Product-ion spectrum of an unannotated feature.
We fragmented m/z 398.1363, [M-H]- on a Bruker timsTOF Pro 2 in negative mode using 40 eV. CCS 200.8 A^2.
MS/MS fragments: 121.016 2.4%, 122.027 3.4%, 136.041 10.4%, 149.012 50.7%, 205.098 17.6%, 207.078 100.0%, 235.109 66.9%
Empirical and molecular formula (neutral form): C20H21N3O6
Molecular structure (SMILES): c1([N+](=O)[O-])ccccc1CC(=O)N(CC)CC(=O)Nc1ccc2c(c1)OCCO2
